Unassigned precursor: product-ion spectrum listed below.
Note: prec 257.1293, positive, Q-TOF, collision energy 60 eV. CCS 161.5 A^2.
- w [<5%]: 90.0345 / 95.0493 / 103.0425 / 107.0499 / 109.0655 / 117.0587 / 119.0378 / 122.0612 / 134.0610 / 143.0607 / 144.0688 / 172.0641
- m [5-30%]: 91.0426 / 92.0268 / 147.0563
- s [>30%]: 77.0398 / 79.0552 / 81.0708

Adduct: [M+H-CH3OH]+
Neutral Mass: 288.1474
Precursor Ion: C15H17N2O2+
Diagnostic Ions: 77.0398 = phenyl
Formula: C16H20N2O3
Smiles: COc1ccc(-c2noc(C3(OC)CCCCC3)n2)cc1
Name: 5-(1-methoxycyclohexyl)-3-(4-methoxyphenyl)-1,2,4-oxadiazole
